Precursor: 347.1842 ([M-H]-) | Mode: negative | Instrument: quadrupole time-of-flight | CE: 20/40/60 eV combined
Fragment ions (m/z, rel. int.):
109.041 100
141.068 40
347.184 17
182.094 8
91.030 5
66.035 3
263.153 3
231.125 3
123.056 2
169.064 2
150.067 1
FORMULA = C16H24N6O3
SMILES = CCCc1cc(NC(=O)N2CC(OC)CC2c2nc(C)no2)n(C)n1
